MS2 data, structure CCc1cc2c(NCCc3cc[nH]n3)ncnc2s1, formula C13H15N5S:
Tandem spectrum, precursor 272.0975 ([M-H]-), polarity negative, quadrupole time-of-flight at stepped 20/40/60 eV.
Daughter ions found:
mass/charge | 272.0965 | 178.0449 | 163.0219 | 162.0136 | 81.0453
Int. | 100 | 65 | 14 | 23 | 19
ann | C13H14N5S- | C8H8N3S- | C7H5N3S- | C7H4N3S- | C4H5N2-
CCS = 186.1
